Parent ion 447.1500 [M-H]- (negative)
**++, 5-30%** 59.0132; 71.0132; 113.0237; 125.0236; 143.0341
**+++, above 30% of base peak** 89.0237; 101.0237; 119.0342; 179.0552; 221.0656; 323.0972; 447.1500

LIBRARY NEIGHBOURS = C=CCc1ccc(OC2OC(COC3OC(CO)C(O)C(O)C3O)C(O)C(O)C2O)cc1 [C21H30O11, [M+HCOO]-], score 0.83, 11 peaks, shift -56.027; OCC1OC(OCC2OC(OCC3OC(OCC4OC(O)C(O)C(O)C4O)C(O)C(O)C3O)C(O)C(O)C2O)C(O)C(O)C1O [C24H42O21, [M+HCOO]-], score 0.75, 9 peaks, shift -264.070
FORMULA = C19H28O12
PRECURSOR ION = C19H27O12-
GROUPS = phenol, alcohol, glycoside, benzene ring
SMILES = OC1C(Oc2cc(C)cc(O)c2)OC(COC2OC(CO)C(O)C(O)C2O)C(O)C1O
NAME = Orcinol gentiobioside
MAIN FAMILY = Hypoxidaceae
INSTRUMENT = Orbitrap ID-X
COLLISION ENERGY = 20% (normalized)
